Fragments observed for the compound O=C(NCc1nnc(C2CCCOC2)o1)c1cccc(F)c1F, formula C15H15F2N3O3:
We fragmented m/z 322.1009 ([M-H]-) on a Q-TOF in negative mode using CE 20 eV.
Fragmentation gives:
> 30 %:
322.1015 208.0729 153.0670
5–30 %:
194.0294 174.0239 113.0208
